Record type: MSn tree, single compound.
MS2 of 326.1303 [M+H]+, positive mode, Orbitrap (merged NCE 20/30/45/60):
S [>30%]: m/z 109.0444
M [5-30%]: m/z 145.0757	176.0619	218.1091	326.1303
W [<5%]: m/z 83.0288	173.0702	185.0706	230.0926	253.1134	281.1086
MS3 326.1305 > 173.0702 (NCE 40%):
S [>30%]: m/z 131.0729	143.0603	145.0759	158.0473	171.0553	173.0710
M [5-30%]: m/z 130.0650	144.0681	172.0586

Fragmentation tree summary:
C18H17FN3O2+ -(C8H8FNO)-> C10H9N2O+
Question: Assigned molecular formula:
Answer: C18H16FN3O2
Question: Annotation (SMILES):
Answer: Cc1cc2cc(NC(=O)C(=O)NCc3ccc(F)cc3)ccc2[nH]1
